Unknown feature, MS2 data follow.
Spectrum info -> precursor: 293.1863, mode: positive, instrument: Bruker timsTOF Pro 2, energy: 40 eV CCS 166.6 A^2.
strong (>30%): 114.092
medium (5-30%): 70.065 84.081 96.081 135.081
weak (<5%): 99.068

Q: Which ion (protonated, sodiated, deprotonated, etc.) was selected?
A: [M+H]+
Q: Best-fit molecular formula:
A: C16H24N2O3
Q: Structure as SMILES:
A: C(=O)(CN1CCOC(C)C1)NCCc1ccc(OC)cc1
